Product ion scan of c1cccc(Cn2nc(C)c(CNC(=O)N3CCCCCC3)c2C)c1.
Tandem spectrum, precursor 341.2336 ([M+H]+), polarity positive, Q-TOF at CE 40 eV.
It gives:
91.055 100
98.097 2
109.076 7
126.092 7
187.123 13
199.123 12
242.129 5
CCS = 188.7
